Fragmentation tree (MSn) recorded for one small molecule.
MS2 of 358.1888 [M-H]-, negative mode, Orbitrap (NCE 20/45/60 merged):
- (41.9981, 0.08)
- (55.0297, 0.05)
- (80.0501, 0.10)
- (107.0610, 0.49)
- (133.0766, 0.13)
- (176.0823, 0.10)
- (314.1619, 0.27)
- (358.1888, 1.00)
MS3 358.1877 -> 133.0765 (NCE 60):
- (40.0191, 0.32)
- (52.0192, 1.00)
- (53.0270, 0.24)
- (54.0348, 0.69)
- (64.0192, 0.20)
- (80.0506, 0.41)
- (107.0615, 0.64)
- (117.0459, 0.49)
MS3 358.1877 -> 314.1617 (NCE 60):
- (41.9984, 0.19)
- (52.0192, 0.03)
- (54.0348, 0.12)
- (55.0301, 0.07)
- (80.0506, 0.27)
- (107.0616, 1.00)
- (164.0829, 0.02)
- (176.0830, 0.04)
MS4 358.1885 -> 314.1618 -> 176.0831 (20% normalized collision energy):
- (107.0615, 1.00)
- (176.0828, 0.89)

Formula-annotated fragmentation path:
C18H24N5O3- -(C10H15N3O3)-> C8H9N2-
C18H24N5O3- -(C2H4O)-> C16H20N5O2- -(C7H10N2O)-> C9H10N3O-
Q: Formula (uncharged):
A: C18H25N5O3
Q: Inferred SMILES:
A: Cc1noc(C2(C)CCN(C(=O)c3n[nH]c4c3CC(C)OC4C)CC2)n1
